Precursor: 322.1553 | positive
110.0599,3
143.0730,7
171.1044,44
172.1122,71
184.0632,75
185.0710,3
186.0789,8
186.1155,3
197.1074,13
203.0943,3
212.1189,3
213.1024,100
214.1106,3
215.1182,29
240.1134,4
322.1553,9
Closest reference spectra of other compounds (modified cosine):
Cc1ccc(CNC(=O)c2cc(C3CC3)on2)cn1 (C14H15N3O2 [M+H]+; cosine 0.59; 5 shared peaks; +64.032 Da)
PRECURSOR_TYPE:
[M+H]+
Uncharged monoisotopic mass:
321.1477
Possible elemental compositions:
C19H19N3O2 (+0.9 ppm), C9H17F2N9O2 (+2.2 ppm), C8H22ClF2N7O2 (-3.5 ppm), C17H24NO3P (-4.2 ppm), C14H19F4N3O (+5.0 ppm); 19 CHNOPSFCl formulas within 5 ppm
Determine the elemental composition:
C19H19N3O2
Key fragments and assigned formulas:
213.1024 C13H13N2O+; 184.0632 C11H8N2O+; 172.1122 C12H14N+
Groups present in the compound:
amide; benzene ring; pyridine; furan
Structure, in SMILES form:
N(=Cc1ccc(C)o1)NC(=O)c1cc(CCC)nc2ccccc12
Instrument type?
Orbitrap ID-X
Which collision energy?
NCE 45%
